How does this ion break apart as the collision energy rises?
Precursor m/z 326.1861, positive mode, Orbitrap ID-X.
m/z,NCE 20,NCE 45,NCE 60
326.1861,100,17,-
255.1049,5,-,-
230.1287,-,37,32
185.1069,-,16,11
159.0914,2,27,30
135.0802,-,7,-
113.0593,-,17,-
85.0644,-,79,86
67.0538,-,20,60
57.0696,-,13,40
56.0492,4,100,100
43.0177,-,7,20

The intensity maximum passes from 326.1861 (C19H24N3O2+) at low energy to 56.0492 (C3H6N+) at high energy.
{"adduct": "[M+H]+", "fragments": "230.1287 C13H16N3O+, 185.1069 C12H13N2+, 159.0914 C10H11N2+, 113.0593 C6H9O2+, 85.0644 C5H9O+, 67.0538 C5H7+, 57.0696 C4H9+, 56.0492 C3H6N+", "formula": "C19H23N3O2", "smiles": "C1(c2nc3ccccc3n2C2CN(C(=O)C3CCOCC3)C2)CC1"}
